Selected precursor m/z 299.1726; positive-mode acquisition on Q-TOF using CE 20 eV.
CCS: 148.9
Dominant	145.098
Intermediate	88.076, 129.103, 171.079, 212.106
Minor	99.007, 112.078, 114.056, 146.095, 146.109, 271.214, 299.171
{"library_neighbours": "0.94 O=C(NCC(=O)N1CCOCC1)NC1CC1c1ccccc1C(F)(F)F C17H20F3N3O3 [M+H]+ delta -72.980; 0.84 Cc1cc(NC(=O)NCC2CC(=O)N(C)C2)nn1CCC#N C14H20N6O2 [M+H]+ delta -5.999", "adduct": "[M+H]+", "neutral_mass": "298.1641", "candidate_formulas": "C13H22N4O4 (+4.1 ppm), C8H23ClN8O2 (+7.0 ppm), C14H23FN4S (+8.6 ppm), C18H22N2O2 (-9.4 ppm); 22 CHNOPSFCl formulas within 10 ppm", "formula": "C13H22N4O4", "fragments": "145.098 C6H13N2O2+; 129.103 C6H13N2O+; 112.078 C6H10NO+; 88.076 C4H10NO+", "name": "3-(2-methyl-6-oxopiperidin-3-yl)-1-[2-(morpholin-4-yl)-2-oxoethyl]urea", "smiles": "CC1NC(=O)CCC1NC(=O)NCC(=O)N1CCOCC1"}
